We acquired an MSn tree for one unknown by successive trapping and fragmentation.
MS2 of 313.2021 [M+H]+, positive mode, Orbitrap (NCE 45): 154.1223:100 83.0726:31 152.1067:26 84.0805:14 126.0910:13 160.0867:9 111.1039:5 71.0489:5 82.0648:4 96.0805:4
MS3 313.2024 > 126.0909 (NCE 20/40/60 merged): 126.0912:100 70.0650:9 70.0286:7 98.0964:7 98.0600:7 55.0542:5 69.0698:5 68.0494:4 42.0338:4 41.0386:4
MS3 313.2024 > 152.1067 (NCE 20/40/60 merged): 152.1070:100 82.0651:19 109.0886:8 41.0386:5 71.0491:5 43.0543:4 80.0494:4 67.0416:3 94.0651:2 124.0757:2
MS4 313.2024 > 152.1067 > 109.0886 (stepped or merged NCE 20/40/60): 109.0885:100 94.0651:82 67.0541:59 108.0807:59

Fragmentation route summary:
C18H25N4O+ -(C11H13N3)-> C7H12NO+
C18H25N4O+ -(C9H11N3)-> C9H14NO+ -(C2H3O)-> C7H11N+
1. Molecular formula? C18H24N4O
2. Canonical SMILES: Cc1ccc2ncnc(NC3CCN(C4CCOC4)CC3)c2c1
3. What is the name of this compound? 6-methyl-N-[1-(oxolan-3-yl)piperidin-4-yl]quinazolin-4-amine
